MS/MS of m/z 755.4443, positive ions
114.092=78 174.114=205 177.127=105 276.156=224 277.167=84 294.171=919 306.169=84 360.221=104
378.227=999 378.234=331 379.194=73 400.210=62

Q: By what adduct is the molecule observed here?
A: [2M+H]+
Q: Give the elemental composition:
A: C21H31NO5
Q: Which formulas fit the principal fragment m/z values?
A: 378.227 C21H32NO5+; 360.221 C21H30NO4+; 294.171 C16H24NO4+; 177.127 C12H17O+; 174.114 C8H16NO3+; 114.092 C6H12NO+
Q: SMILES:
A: Cc1ccc(C(C)C)c(OC(C)C(=O)N(CCC(=O)O)C2CCOCC2)c1
Q: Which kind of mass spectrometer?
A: Bruker timsTOF Pro 2
Q: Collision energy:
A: 40 eV
Q: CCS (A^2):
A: 266.6
